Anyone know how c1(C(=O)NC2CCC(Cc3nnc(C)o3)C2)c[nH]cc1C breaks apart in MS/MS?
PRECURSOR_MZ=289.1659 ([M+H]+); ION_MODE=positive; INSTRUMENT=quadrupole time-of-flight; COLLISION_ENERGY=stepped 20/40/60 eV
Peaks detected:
80.0501 7 C5H6N+
99.0560 7 C4H7N2O+
108.0453 100 C6H6NO+
165.1034 30 C9H13N2O+
182.1301 88 C9H16N3O+
208.1087 4 C10H14N3O2+
289.1671 5 C15H21N4O2+
